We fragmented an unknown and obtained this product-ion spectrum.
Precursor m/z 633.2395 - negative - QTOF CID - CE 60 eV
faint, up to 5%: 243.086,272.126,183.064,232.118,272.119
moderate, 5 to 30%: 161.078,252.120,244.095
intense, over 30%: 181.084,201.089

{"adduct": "[2M-H]-", "formula": "C15H18F3NO3", "smiles": "CCN(C(=O)C(C)C(=O)O)C(C)c1cccc(C(F)(F)F)c1"}
